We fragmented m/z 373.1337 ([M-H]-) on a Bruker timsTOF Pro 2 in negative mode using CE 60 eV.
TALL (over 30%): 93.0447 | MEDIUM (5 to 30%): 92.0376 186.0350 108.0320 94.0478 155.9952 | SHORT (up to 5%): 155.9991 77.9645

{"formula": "C18H22N4O3S", "smiles": "CNS(=O)(=O)c1ccc(NC(=O)NC2(c3ccccc3)CCCC2)nc1"}
